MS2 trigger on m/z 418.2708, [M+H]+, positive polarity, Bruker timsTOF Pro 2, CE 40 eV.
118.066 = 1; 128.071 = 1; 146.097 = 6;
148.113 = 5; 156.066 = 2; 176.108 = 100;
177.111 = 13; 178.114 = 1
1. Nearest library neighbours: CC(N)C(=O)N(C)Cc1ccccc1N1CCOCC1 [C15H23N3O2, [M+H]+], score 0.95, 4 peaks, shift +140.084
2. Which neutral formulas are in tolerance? C14H37FN7O4P (+1.6 ppm), C23H35N3O4 (+1.8 ppm), C23H36ClN5 (-5.8 ppm), C26H37ClFN (+8.8 ppm); 45 CHNOPSFCl formulas within 10 ppm
3. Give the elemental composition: C23H35N3O4
4. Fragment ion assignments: 176.108 C11H14NO+, 148.113 C10H14N+, 146.097 C10H12N+
5. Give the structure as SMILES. CN(Cc1ccccc1N1CCOCC1)C(=O)C1CCCN(C(=O)OC(C)(C)C)C1
